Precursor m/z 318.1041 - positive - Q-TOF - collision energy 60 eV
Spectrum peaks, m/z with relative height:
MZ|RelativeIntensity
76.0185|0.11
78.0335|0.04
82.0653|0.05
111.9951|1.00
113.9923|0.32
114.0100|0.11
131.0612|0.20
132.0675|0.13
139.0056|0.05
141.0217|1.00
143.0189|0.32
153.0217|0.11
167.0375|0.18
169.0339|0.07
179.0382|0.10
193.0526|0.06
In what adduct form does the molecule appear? [M+H]+. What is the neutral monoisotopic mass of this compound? 317.0965. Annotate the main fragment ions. 167.0375 C8H8ClN2+; 153.0217 C7H6ClN2+; 141.0217 C6H6ClN2+; 132.0675 C8H8N2+; 131.0612 C8H7N2+; 114.0100 C5H5ClN+; 111.9951 C5H3ClN+; 76.0185 C5H2N+. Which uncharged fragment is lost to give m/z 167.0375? C5H13NO2S. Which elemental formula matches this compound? C13H20ClN3O2S. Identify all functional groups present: sulfonamide; pyridine; piperidine; aryl chloride. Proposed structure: c1cc(Cl)cnc1N1CCC(N(C)S(=O)(=O)CC)CC1.
